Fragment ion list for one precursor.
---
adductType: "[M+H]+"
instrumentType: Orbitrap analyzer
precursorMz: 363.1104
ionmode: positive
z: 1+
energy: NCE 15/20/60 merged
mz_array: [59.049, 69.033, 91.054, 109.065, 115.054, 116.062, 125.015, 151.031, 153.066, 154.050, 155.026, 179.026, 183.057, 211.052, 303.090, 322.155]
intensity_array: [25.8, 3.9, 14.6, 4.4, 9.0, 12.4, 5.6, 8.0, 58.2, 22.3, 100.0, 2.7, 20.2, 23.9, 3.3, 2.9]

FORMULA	C18H19ClN2O4
SMILES	CCC(NC(=O)c1cc(C2CC2)on1)(C(=O)OC)c1ccc(Cl)cc1
NAME	methyl 2-(4-chlorophenyl)-2-[(5-cyclopropyl-1,2-oxazol-3-yl)formamido]butanoate
